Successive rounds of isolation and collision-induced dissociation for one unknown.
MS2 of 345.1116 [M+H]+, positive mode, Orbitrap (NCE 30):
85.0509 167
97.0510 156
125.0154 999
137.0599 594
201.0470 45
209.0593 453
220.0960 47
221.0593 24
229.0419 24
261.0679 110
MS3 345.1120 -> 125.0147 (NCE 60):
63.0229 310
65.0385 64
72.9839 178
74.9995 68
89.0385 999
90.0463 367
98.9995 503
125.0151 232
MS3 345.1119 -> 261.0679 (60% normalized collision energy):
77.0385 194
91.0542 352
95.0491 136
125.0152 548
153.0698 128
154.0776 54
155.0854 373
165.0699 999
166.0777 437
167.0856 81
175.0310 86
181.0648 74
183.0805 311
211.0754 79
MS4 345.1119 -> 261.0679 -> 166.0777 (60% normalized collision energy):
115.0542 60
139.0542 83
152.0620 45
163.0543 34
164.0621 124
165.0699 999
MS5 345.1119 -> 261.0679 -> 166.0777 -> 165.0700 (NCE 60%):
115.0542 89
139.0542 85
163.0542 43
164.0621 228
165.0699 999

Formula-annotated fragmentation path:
C17H18ClN4O2+ -(C10H12N4O2)-> C7H6Cl+
C17H18ClN4O2+ -(C2H4N4)-> C15H14ClO2+ -(C2H4ClO2)-> C13H10+ -(H)-> C13H9+
Molecular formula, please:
C17H17ClN4O2
Which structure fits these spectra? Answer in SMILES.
COc1cccc(CNc2ncn[nH]2)c1OCc1ccc(Cl)cc1
